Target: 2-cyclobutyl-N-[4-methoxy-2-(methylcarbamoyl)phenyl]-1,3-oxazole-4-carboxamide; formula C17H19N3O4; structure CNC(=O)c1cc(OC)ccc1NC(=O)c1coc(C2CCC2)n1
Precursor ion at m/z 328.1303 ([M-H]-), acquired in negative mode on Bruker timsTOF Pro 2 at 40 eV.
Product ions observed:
Peak, Mass, Abund, assignment
1, 285.0752, 46, C14H11N3O4-
2, 284.0672, 19, C14H10N3O4-
3, 267.0642, 45, 
4, 257.0798, 14, 
5, 256.0749, 17, 
6, 240.0410, 14, C12H6N3O3-
7, 238.0615, 21, C13H8N3O2-
8, 228.0538, 38, 
9, 227.0465, 19, C12H7N2O3-
10, 225.0535, 12, 
11, 224.0467, 13, C12H6N3O2-
12, 214.0384, 45, C11H6N2O3-
13, 202.0627, 42, 
14, 201.0665, 23, C11H9N2O2-
15, 200.0517, 12, 
16, 190.0383, 100, C9H6N2O3-
17, 175.0509, 38, C9H7N2O2-
18, 144.0446, 11, C9H6NO-
19, 132.0446, 11, C8H6NO-
20, 111.0195, 10, C4H3N2O2-
CCS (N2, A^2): 183.5
